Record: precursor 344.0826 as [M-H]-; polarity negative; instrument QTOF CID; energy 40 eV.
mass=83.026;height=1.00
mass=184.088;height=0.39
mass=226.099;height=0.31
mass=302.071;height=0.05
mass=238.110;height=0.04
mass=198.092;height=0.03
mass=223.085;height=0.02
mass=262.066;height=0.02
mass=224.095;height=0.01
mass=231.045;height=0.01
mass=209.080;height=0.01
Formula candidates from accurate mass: C15H15N5O3S (+0.9 ppm), C12H22ClFNO5P (-2.7 ppm), C9H17F2N5O5S (-5.7 ppm), C10H13F2N9OS (-9.6 ppm); 86 CHNOPSFCl formulas within 10 ppm. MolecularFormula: C15H15N5O3S. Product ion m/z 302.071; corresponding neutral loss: C2H2O. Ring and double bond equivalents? 11. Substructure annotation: sulfone, benzene ring. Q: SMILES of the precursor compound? Cc1nc(CS(=O)(=O)c2nc(-c3ccc4c(c3)CCC4)n[nH]2)no1.
